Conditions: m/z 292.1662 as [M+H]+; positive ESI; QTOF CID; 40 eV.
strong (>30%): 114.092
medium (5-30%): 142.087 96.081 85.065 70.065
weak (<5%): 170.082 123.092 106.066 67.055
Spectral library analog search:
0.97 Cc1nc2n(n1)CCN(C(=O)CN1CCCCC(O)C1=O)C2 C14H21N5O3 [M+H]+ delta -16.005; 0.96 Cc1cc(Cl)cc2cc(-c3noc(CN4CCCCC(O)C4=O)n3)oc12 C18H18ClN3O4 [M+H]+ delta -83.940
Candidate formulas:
C15H21N3O3 (+2.2 ppm), C13H26NO4P (-3.5 ppm), C15H21F4N (-7.2 ppm); 14 CHNOPSFCl formulas within 10 ppm
State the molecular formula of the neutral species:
C15H21N3O3
What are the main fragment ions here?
142.087 C7H12NO2+, 114.092 C6H12NO+, 96.081 C6H10N+, 85.065 C5H9O+, 70.065 C4H8N+
Proposed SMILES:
O=C(CN1CCCCC(O)C1=O)NCCc1cccnc1
